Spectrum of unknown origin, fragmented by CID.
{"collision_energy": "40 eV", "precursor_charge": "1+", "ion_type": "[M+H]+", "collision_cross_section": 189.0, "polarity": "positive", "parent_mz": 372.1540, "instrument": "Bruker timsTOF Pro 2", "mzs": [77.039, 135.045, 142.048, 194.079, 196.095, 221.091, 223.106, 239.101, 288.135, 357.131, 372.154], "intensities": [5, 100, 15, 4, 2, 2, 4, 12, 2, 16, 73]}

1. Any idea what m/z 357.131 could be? C16H18F3N3O3+
2. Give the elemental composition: C17H20F3N3O3
3. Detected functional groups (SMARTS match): alcohol; methoxy; tertiary amine; benzene ring; piperidine; trifluoromethyl
4. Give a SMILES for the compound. COc1ccccc1-c1nc(C2CCN(CC(O)C(F)(F)F)CC2)no1
